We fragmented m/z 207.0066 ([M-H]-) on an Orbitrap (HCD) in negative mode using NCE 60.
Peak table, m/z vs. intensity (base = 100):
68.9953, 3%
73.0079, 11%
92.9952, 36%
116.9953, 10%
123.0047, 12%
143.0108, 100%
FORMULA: C8H4F4O2
RDBE: 5
GROUPS: carboxylic acid, benzene ring, trifluoromethyl, aryl fluoride
SMILES: O=C(O)c1c(F)cccc1C(F)(F)F
